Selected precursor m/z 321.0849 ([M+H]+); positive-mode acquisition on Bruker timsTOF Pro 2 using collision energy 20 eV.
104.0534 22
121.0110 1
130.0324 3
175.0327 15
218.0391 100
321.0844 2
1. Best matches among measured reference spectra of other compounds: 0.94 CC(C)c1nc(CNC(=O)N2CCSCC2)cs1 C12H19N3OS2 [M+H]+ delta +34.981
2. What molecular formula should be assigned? C14H16N4OS2
3. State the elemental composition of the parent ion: C14H17N4OS2+
4. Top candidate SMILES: O=C(NCc1nnc(-c2ccccc2)s1)N1CCSCC1
